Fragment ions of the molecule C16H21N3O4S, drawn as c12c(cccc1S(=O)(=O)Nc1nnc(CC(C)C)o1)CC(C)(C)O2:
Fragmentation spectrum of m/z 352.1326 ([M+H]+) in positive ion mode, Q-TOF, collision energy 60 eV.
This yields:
strong (>30%): 91.054 [C7H7+] 131.050 [C9H7O+]
medium (5-30%): 103.055 [C8H7+] 104.062 [C8H8+] 117.070 [C9H9+] 119.086 [C9H11+] 125.071 [C6H9N2O+] 132.057
